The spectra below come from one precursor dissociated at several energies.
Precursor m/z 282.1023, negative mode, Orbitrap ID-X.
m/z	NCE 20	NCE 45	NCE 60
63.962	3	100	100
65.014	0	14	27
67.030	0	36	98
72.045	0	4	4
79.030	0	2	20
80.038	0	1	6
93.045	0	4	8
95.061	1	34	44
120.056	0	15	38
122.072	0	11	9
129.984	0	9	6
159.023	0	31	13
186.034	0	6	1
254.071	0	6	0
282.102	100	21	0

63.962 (O2S-) becomes the base peak at high energy, while 282.102 (C11H16N5O2S-) holds that role at low energy.
ADDUCT	[M-H]-
FRAGMENTS	159.023 C5H7N2O2S-, 122.072 C6H8N3-, 95.061 C5H7N2-, 79.030 C4H3N2-, 67.030 C3H3N2-, 65.014 C3HN2-, 63.962 O2S-
FORMULA	C11H17N5O2S
SMILES	CCn1cc(S(=O)(=O)Nc2c(C)c(C)nn2C)cn1
